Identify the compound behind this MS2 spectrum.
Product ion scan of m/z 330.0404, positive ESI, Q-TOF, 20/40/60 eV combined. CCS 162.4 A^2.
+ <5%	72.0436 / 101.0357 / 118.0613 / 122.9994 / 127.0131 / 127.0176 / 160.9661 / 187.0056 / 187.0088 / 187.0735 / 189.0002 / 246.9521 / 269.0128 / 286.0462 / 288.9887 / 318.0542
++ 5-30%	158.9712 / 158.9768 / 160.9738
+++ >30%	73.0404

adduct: [M+H-NH3]+
formula: C13H16Cl2N4O3
smiles: CC(Cc1ccc(Cl)cc1Cl)NC(=O)NC(C(N)=O)C(N)=O
name: 2-({[1-(2,4-dichlorophenyl)propan-2-yl]carbamoyl}amino)propanediamide
